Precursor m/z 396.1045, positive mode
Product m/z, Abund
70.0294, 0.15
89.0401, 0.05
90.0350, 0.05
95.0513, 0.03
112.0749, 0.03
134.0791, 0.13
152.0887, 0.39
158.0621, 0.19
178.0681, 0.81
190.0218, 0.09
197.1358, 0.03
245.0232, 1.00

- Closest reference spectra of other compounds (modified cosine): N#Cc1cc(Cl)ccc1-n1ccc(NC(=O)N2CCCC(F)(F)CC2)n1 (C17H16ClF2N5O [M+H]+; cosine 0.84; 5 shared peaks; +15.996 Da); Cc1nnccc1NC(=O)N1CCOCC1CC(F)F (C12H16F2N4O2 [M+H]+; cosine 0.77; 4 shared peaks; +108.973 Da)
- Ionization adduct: [M+H]+
- Elemental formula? C17H16ClF2N5O2
- Which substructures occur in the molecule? nitrile, urea, benzene ring, morpholine, pyrazole, aryl chloride
- What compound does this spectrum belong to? N-[1-(4-chloro-2-cyanophenyl)-1H-pyrazol-3-yl]-2-(difluoromethyl)-2-methylmorpholine-4-carboxamide
- Canonical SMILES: CC1(C(F)F)CN(C(=O)Nc2ccn(-c3ccc(Cl)cc3C#N)n2)CCO1
- Instrument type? Bruker timsTOF Pro 2
- Energy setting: 40 eV
- Collision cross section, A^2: 189.6
